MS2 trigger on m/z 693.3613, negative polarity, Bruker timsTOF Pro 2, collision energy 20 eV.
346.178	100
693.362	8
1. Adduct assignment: [2M-H]-
2. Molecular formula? C18H25N3O4
3. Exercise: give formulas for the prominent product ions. 346.178 C18H24N3O4-
